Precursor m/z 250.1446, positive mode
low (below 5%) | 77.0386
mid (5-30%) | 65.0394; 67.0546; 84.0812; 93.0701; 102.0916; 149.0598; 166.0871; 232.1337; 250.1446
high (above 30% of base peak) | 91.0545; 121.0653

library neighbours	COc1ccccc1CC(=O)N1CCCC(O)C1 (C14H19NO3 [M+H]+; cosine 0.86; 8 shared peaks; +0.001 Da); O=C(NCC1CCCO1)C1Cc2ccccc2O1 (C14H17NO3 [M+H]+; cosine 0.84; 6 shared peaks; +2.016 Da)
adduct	[M+H]+
formula	C14H19NO3
fragments	121.0653 C8H9O+, 102.0916 C5H12NO+, 91.0545 C7H7+
diagnostic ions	91.0545 = benzyl/tropylium
rdbe	6
smiles	c1(OC)ccccc1CC(=O)NC1CCC(O)C1
instrument	Bruker timsTOF Pro 2
collision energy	20/40/60 eV combined
ccs	157.4
